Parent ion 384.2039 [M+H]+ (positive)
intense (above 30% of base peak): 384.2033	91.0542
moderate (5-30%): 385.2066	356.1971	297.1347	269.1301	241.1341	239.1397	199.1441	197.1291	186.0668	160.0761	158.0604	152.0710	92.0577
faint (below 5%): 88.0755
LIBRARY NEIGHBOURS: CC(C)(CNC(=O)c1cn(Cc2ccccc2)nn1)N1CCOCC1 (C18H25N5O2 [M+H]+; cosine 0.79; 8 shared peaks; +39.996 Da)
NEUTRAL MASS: 383.1957
FORMULA: C20H25N5O3
FRAGMENTS: 297.1347 C16H17N4O2+; 199.1441 C10H19N2O2+; 197.1291 C10H17N2O2+; 186.0668 C10H8N3O+; 152.0710 C8H10NO2+; 91.0542 C7H7+; 88.0755 C4H10NO+
SMILES: O=C(c1cn(Cc2ccccc2)nn1)N1CCCC(C(=O)N2CCOCC2)C1
INSTRUMENT: Bruker timsTOF Pro 2
COLLISION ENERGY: stepped 20/40/60 eV
CCS: 196.9
